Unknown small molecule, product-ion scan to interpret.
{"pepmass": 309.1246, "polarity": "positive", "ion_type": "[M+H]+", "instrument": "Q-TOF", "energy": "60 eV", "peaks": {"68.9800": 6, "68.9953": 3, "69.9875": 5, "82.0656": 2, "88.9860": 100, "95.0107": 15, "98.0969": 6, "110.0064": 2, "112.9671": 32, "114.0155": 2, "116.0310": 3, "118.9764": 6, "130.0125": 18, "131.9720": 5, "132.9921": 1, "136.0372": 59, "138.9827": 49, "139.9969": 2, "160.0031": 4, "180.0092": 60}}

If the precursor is [M+H]+, then M = 309.1246 - 1.0073 = 308.1173 Da.
Only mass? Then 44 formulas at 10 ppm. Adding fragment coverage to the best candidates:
C13H19F3N2OS +1.0 ppm, 100%
C12H18F2N2O5 -3.4 ppm, 72%
C10H20N4O5S +6.1 ppm, 88%
Taking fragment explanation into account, C13H19F3N2OS ranks highest (+1.0 ppm; RDBE 4).
Main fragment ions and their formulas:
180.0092 C6H5F3NS+, loss of C7H15NO
160.0031 C6H4F2NS+, loss of C7H16FNO
130.0125 C5H5FNS+, loss of C8H15F2NO
98.0969 C6H12N+, loss of C7H8F3NOS
Annotated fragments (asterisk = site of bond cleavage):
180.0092 *Cc1sc(C)nc1C(F)(F)F
98.0969 *C1C(C)CCCN1*
Top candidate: rac-[(2R,3S)-3-methyl-1-{[2-methyl-4-(trifluoromethyl)-1,3-thiazol-5-yl]methyl}piperidin-2-yl]methanol, C13H19F3N2OS, SMILES Cc1nc(C(F)(F)F)c(CN2CCCC(C)C2CO)s1
